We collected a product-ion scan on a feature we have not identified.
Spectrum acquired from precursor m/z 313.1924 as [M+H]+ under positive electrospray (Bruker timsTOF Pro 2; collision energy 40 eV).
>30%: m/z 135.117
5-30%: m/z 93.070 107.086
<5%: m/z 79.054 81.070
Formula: C19H24N2O2. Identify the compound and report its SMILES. Cc1cc(C(=O)N(CCC#N)C23CC4CC(CC(C4)C2)C3)co1.
